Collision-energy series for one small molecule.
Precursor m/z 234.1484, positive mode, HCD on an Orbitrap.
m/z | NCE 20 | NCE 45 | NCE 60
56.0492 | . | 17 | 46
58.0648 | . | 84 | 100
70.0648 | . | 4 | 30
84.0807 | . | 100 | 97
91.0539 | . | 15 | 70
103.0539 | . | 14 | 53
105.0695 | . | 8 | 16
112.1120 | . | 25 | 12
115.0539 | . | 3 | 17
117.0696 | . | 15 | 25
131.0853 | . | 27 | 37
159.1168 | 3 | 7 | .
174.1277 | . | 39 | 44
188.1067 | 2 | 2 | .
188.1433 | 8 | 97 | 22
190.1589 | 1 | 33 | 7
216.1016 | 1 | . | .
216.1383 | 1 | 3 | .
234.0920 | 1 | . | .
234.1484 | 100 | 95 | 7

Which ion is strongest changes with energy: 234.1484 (C14H20NO2+) at the low end, 58.0648 (C3H8N+) at the high end.
Q: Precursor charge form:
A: [M+H]+
Q: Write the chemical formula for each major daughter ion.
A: 190.1589 C13H20N+; 188.1433 C13H18N+; 174.1277 C12H16N+; 131.0853 C10H11+; 117.0696 C9H9+; 115.0539 C9H7+; 112.1120 C7H14N+; 105.0695 C8H9+
Q: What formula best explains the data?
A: C14H19NO2
Q: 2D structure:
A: CCN1CCC(C(=O)O)(c2ccccc2)CC1
